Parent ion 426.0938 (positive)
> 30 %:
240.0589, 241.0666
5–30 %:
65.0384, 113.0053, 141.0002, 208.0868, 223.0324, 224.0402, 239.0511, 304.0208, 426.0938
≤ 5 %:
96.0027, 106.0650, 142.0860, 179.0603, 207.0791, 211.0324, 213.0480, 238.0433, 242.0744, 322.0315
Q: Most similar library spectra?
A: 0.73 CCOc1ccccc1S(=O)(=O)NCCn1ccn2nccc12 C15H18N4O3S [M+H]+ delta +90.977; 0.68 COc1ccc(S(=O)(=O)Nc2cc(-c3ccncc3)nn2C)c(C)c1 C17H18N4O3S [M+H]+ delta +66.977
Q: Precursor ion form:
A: [M+H]+
Q: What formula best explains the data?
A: C21H19N3O3S2
Q: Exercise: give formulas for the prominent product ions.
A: 304.0208 C13H10N3O2S2+, 240.0589 C13H10N3S+, 141.0002 C6H5O2S+, 113.0053 C5H5OS+, 65.0384 C5H5+
Q: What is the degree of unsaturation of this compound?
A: 14
Q: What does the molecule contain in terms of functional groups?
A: aniline nitrogen; sulfonamide; benzene ring; pyridine; thiazole
Q: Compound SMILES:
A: CCOc1ccccc1S(=O)(=O)Nc1cccc(-c2nc3cccnc3s2)c1C
Q: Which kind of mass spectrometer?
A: Orbitrap ID-X, MSn scans merged into one pseudo-MS2
Q: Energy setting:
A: stepped or merged NCE 20/30/40/60
